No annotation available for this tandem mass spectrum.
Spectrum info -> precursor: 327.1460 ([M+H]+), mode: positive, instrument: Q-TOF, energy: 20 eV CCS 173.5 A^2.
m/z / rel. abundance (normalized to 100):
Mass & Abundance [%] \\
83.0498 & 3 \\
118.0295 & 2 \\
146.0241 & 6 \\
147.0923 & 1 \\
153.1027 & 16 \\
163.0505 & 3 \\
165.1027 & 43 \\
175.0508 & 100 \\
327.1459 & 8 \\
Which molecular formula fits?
C17H18N4O3
Putative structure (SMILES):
Cn1nccc1C1OCCC1CNC(=O)c1nccc2occc12
